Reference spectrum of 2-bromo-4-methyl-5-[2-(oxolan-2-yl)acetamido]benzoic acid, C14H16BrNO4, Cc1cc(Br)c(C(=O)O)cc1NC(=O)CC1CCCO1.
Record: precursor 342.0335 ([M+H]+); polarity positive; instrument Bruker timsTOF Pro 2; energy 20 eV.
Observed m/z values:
# 30-100%
211.971 [C8H7BrNO+]
# 5-30%
71.050 [C4H7O+]	229.982 [C8H9BrNO2+]	324.023 [C14H15BrNO3+]	342.033 [C14H17BrNO4+]
# 0-5%
113.060 [C6H9O2+]
Collision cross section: 172.1
